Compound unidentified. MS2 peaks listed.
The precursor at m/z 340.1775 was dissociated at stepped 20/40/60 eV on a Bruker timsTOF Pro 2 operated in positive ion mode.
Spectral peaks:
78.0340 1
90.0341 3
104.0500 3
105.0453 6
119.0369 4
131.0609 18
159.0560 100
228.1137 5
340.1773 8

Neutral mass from [M+H]+: 340.1775 - 1.0073 = 339.1702 Da.
Mass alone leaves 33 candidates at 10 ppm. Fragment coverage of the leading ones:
C15H22FN5O3 -1.3 ppm, 96%
C18H21N5O2 +2.1 ppm, 100%
C16H26N3O3P -2.8 ppm, 96%
Top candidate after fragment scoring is C18H21N5O2 at +2.1 ppm with RDBE 11.
Peak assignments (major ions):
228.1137 C13H14N3O+, loss of C5H8N2O
159.0560 C9H7N2O+, loss of C9H15N3O
131.0609 C8H7N2+, loss of C10H15N3O2
105.0453 C6H5N2+, loss of C12H17N3O2
Substructures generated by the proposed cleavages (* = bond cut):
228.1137 *C1CCCN1C(=O)c1nc(C)n2ccccc12
159.0560 *C(=O)c1nc(C)n2ccccc12
131.0609 *c1nc(C)n2ccccc12
Hence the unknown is Cc1nc(C(=O)N2CCCC2c2noc(C(C)C)n2)c2ccccn12, corresponding to C18H21N5O2.
